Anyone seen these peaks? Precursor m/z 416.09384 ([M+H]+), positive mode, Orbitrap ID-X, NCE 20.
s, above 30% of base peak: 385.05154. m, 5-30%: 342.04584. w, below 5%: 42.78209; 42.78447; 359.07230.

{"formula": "C19H18ClN5O2S", "fragments": "385.05154 C18H14ClN4O2S+, 342.04584 C17H13ClN3OS+", "groups": "amide; imide; urea; thioether; benzene ring; aryl chloride", "smiles": "CNC(=O)NC(=O)CSc1nnc(Cc2ccccc2)n1-c1ccc(Cl)cc1"}
